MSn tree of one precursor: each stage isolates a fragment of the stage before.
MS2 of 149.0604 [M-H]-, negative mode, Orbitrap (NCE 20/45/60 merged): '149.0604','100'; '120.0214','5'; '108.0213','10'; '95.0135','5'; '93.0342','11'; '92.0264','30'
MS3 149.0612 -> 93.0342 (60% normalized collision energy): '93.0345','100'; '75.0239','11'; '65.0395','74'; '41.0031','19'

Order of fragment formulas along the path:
C9H9O2- -(C3H4O)-> C6H5O-
Which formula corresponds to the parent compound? C9H10O2
Any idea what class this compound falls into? Organooxygen compounds / Carbonyl compounds
Tentative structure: CCC(=O)c1ccc(O)cc1
Compound: 4'-Hydroxypropiophenone
